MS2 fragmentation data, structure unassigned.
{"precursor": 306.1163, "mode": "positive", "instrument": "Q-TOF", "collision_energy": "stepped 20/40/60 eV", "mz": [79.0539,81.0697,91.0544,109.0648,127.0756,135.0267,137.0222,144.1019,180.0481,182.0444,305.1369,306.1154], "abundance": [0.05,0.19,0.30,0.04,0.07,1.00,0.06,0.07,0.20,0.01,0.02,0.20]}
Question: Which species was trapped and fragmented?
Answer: [M+H]+
Question: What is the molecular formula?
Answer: C16H19NO3S
Question: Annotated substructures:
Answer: carboxylic acid; amide; thioether; benzene ring
Question: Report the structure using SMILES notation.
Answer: O=C(O)C1CCC(NC(=O)C2CSc3ccccc32)CC1
